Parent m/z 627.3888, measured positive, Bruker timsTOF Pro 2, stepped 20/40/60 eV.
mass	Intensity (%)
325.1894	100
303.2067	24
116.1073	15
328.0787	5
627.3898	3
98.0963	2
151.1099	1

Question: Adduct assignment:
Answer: [2M+Na]+
Question: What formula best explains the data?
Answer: C18H26N2O2
Question: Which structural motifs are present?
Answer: alcohol; urea; benzene ring; piperidine
Question: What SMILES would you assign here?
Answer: C(=O)(NC1CCC(c2ccccc2)C1)N1CCCC(CO)C1
